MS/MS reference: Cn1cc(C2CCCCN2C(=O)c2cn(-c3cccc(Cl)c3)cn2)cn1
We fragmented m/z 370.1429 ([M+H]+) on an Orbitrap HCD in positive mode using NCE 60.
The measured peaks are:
> 30 %	223.027
5–30 %	95.060, 138.010, 149.107, 150.010
≤ 5 %	93.057, 108.080, 121.076, 142.052, 170.047, 177.021, 205.017
